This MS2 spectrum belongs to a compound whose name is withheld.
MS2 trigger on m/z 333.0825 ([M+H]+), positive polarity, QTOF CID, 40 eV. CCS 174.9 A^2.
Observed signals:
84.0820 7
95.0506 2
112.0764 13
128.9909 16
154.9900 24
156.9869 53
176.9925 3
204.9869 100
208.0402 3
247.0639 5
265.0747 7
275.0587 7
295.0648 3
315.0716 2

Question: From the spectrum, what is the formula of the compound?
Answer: C14H15ClF2N2O3
Question: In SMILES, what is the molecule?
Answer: O=C1CCCC(CNC(=O)c2cc(Cl)ccc2OC(F)F)N1
Question: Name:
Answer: 5-chloro-2-(difluoromethoxy)-N-{[(2R)-6-oxopiperidin-2-yl]methyl}benzamide
